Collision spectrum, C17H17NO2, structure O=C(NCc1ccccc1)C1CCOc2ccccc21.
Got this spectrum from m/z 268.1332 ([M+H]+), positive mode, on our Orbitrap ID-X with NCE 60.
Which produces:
LARGE (above 30% of base peak): 91.0545
MEDIUM (5-30%): 133.0653 105.0702
SMALL (below 5%): 65.0387
